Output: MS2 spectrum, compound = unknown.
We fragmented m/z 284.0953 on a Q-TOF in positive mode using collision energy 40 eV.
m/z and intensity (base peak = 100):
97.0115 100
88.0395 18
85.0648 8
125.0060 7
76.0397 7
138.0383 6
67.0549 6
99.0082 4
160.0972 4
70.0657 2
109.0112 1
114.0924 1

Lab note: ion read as [M+H]+, so M = 284.0953 - 1.0073 = 283.0880 Da.
formula_candidates=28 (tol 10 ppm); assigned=C13H17NO4S; error=+0.7 ppm; rdbe=6
Taking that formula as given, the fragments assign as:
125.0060 C6H5OS+, loss of C7H13NO3
97.0115 C5H5S+, loss of C8H13NO4
88.0395 C3H6NO2+, loss of C10H12O2S
85.0648 C5H9O+, loss of C8H9NO3S
76.0397 C2H6NO2+, loss of C11H12O2S
These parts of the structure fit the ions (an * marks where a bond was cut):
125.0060 *C(=O)Cc1cccs1
97.0115 *Cc1cccs1
85.0648 *C1CCOCC1
76.0397 *N(*)CC(=O)O
Annotation: O=C(O)CN(C(=O)Cc1cccs1)C1CCOCC1, C13H17NO4S
